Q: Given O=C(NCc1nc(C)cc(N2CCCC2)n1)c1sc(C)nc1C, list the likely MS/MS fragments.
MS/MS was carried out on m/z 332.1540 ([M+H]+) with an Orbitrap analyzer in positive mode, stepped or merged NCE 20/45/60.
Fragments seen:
#M/Z,Rel. Int.,assignment
70.0649,24,C4H8N+
70.9946,7,
112.0212,27,C5H6NS+
140.0163,49,C6H6NOS+
176.1184,14,C10H14N3+
219.1244,6,C11H15N4O+
314.1441,8,C16H20N5S+
332.1534,100,C16H22N5OS+
